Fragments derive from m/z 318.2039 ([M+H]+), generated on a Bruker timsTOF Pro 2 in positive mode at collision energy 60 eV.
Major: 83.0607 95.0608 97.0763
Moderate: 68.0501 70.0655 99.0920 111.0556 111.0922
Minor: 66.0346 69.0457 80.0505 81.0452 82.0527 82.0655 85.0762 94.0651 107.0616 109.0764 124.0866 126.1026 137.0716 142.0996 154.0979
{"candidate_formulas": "C15H23N7O (+0.7 ppm), C10H23F4N7 (+4.8 ppm), C15H28FN3OS (+9.2 ppm); 16 CHNOPSFCl formulas within 10 ppm", "formula": "C15H23N7O", "precursor_ion": "C15H24N7O+", "smiles": "Cc1n[nH]cc1CNC(=O)N1CCN(C)C(c2nccn2C)C1"}
